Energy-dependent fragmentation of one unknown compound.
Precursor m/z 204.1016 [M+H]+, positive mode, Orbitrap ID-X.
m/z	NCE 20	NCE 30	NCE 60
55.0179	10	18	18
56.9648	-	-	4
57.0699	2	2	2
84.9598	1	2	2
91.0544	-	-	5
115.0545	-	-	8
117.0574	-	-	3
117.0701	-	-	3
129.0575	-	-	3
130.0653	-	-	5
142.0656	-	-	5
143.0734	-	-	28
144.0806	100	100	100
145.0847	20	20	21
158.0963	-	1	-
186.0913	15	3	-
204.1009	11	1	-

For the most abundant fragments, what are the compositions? 186.0913 C12H12NO+; 144.0806 C10H10N+; 143.0734 C10H9N+; 55.0179 C3H3O+. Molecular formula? C12H13NO2. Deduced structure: c1(CCC(=O)O)c[nH]c2cc(C)ccc12.
